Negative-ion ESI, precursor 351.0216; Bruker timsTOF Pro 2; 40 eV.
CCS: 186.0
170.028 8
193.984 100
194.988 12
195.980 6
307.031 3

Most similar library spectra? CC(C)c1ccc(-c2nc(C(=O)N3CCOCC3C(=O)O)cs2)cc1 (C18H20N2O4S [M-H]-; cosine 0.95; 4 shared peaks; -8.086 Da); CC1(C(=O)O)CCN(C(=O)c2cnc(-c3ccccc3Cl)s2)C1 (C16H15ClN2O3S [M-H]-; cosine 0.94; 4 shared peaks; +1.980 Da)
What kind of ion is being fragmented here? [M-H]-
Based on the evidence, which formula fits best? C15H13ClN2O4S
Main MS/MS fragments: 193.984 C9H5ClNS-
What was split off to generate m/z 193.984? C6H7NO4
What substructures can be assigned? carboxylic acid, amide, benzene ring, morpholine, thiazole, aryl chloride
Q: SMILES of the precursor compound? s1cc(C(=O)N2CCOCC2C(=O)O)nc1-c1cccc(Cl)c1
